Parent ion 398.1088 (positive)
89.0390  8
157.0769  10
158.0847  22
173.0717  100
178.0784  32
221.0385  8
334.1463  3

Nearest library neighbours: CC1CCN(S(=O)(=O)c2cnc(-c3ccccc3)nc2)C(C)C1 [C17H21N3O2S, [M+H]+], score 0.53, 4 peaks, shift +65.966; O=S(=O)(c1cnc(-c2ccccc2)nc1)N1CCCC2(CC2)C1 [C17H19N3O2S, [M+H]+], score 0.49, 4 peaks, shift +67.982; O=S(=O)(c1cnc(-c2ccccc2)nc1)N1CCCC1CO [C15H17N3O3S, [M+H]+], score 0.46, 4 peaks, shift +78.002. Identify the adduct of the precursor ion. [M+H]+. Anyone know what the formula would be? C19H16FN5O2S. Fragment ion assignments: 178.0784 C9H9FN3+; 89.0390 C7H5+. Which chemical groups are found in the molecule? sulfone, benzene ring, imidazole, aryl fluoride. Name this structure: 3-(2-fluorophenyl)-5-{[4-(1H-imidazol-1-yl)phenyl]methanesulfonyl}-4-methyl-4H-1,2,4-triazole. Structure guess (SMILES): Cn1c(-c2ccccc2F)nnc1S(=O)(=O)Cc1ccc(-n2ccnc2)cc1. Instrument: Bruker timsTOF Pro 2. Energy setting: 40 eV. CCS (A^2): 197.4.
